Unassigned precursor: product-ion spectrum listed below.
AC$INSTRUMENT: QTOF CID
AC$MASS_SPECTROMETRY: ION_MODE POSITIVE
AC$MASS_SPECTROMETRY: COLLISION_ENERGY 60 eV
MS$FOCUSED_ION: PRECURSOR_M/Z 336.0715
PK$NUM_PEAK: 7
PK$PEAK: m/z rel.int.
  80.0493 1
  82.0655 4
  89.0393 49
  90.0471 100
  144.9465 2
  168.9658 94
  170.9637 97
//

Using [M+H]+, the arithmetic 336.0715 - 1.0073 gives 335.0642 Da for M.
Elemental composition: C15H18BrN3O, +2.7 ppm, RDBE 8.
Identify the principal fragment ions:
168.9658 C7H6Br+, loss of C8H13N3O
90.0471 C7H6+, loss of C8H13BrN3O
89.0393 C7H5+, loss of C8H14BrN3O
82.0655 C5H8N+, loss of C10H11BrN2O
Structure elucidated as Cc1noc(C2CCN(Cc3ccccc3Br)CC2)n1; its formula is C15H18BrN3O.
